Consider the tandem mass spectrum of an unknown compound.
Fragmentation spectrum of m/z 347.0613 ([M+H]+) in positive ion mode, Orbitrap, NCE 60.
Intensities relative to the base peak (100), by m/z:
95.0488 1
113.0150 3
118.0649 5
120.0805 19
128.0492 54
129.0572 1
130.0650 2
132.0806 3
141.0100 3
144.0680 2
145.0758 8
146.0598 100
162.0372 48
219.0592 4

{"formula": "C17H15ClN2O2S", "smiles": "O=C(COc1ccccc1Cl)NC(=S)N1CCc2ccccc21"}
